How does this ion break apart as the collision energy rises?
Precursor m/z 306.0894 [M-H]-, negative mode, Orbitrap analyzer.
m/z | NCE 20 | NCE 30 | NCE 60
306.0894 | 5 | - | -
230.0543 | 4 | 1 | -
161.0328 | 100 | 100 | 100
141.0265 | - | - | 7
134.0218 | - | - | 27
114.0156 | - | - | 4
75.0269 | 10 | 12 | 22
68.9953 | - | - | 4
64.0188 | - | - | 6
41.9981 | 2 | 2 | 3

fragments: 161.0328 C6H4F3N2-; 75.0269 C3H7S-
formula: C12H16F3N3OS
smiles: c1cc(C(F)(F)F)cc(NC(=O)NCCSC(C)C)n1
